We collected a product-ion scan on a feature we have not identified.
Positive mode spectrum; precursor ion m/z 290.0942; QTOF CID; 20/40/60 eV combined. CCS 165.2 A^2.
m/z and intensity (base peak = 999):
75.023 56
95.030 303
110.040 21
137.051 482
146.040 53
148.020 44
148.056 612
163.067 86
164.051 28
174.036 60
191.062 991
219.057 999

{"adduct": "[M+H-NH3]+", "formula": "C14H15FN4O3", "groups": "amide, benzene ring, aryl fluoride", "smiles": "C(=O)(CCc1nc(-c2ccc(F)cc2)no1)N(C)CC(N)=O"}
